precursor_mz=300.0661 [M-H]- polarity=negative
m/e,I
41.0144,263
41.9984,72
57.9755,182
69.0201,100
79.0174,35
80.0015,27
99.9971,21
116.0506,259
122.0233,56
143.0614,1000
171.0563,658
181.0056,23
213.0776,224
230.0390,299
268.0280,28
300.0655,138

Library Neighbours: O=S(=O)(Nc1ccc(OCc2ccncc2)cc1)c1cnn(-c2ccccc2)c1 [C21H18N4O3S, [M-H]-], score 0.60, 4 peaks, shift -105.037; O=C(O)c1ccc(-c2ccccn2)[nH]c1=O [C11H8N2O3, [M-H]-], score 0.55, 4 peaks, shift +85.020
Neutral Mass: 301.0746
Formula: C12H11N7OS
Precursor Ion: C12H10N7OS-
Smiles: C(c1ccccc1)C(C(=O)Nc1nncs1)n1cnnn1
Instrument: Orbitrap ID-X, MSn scans merged into one pseudo-MS2
Collision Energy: merged NCE 20/30/40/60
